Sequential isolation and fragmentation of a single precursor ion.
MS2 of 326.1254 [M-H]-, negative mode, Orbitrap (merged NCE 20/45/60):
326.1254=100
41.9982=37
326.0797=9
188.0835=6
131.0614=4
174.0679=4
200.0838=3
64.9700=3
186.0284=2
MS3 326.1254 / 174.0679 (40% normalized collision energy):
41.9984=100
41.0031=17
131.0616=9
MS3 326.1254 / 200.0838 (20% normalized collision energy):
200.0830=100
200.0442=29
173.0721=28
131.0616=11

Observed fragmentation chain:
C16H16N5O3-, minus C7H8N2O2 gives C9H8N3O-
C16H16N5O3-, minus C5H6N2O2 gives C11H10N3O-
{"formula": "C16H17N5O3", "smiles": "c1c(C(=O)N2CCC3(C2)NC(=O)N(C)C3=O)ccc2c1ncn2C"}
